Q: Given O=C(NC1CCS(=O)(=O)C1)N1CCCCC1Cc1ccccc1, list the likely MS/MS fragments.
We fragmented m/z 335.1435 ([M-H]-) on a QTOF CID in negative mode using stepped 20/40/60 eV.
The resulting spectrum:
HIGH (30-100%): m/z 335.1429 [C17H23N2O3S-]	217.1345 [C13H17N2O-]	117.0015 [C4H5O2S-]
MID (5-30%): m/z 78.9864 [CH3O2S-]	63.9635 [O2S-]
LOW (0-5%): m/z 91.0561 [C7H7-]
CCS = 184.2
